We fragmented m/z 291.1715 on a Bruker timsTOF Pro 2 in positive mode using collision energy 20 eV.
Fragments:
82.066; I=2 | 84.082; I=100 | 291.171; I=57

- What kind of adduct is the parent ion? [M+H]+
- Formula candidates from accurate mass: C16H22N2O3 (+4.1 ppm), C14H24F2N2S (+4.8 ppm), C16H22F4 (-5.3 ppm), C11H22F4N2O2 (+8.6 ppm), C13H23F5O (-9.2 ppm); 16 CHNOPSFCl formulas within 10 ppm
- Which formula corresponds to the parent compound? C16H22N2O3
- Major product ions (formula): 84.082 C5H10N+
- Structure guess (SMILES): COC(=O)C(Cc1ccccc1)NC(=O)C1CCCN1C
